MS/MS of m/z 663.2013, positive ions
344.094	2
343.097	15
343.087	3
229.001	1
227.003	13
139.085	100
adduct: [2M+Na]+
formula: C13H16N6O2S
precursor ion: C26H32N12NaO4S2+
fragments: 227.003 C10H3N4OS+
smiles: CNC(=O)CCN(C)C(=O)Nc1nnc(-c2ccccn2)s1
instrument: Bruker timsTOF Pro 2
collision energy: 40 eV
ccs: 234.6
